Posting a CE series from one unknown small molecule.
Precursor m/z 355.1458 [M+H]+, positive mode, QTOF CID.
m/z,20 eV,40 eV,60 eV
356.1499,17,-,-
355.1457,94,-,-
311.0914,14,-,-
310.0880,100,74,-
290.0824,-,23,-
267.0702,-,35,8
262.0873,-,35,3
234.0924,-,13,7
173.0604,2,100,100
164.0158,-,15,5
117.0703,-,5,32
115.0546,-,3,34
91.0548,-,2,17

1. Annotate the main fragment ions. 310.0880 C18H13FNO3+, 290.0824 C18H12NO3+, 267.0702 C16H10FNO2+, 164.0158 C8H3FNO2+, 117.0703 C9H9+, 115.0546 C9H7+
2. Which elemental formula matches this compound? C20H19FN2O3
3. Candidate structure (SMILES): Cc1c(C(=O)Nc2cc(C(=O)N(C)C)ccc2F)oc2c(C)cccc12
4. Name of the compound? N-[5-(dimethylcarbamoyl)-2-fluorophenyl]-3,7-dimethyl-1-benzofuran-2-carboxamide
